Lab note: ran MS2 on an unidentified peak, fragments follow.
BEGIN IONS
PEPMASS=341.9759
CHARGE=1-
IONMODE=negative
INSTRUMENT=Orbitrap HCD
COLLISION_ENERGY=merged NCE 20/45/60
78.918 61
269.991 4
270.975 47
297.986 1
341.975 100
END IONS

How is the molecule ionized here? [M-H]-. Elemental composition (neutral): C16H10BrNO3. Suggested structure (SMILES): O=C1NC(=O)C(c2ccc(-c3ccc(Br)cc3)cc2)=C1O.
